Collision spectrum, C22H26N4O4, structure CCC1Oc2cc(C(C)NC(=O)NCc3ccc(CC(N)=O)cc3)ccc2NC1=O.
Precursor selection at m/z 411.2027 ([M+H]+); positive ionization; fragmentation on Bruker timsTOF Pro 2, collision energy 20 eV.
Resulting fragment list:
	191.0820 / 11 C10H11N2O2+
	204.1028 / 100 C12H14NO2+
	208.1090 / 7 C10H14N3O2+
	234.1247 / 4 C12H16N3O2+
Collision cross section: 195.4
